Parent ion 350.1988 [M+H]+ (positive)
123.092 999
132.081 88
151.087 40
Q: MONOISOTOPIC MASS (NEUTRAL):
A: 349.1903
Q: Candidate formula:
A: C20H23N5O
Q: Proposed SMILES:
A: Cc1nn(C)c(C)c1CC(=O)N1CC(n2cccn2)Cc2ccccc21
Q: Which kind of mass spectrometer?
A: Bruker timsTOF Pro 2
Q: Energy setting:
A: 40 eV
Q: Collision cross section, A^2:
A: 178.0
